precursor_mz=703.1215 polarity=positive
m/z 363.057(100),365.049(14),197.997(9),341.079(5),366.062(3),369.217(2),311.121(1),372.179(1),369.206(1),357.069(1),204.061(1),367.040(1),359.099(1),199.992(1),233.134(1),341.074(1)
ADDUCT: [2M+Na]+
FORMULA: C13H16N4O3S2
PRECURSOR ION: C26H32N8NaO6S4+
NAME: N-[4-(diethylsulfamoyl)phenyl]-1,2,3-thiadiazole-5-carboxamide
SMILES: CCN(CC)S(=O)(=O)c1ccc(NC(=O)c2cnns2)cc1
INSTRUMENT: Bruker timsTOF Pro 2
COLLISION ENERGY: stepped 20/40/60 eV
CCS: 260.7
